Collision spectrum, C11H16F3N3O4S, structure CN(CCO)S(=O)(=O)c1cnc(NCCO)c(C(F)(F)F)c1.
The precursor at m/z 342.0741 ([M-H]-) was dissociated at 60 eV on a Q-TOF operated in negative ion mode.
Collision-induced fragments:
- tall (> 30 %): 125.008, 134.029, 145.015, 173.034, 174.041, 185.034
- medium (5–30 %): 175.049, 189.028
Ion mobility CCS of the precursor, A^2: 170.6
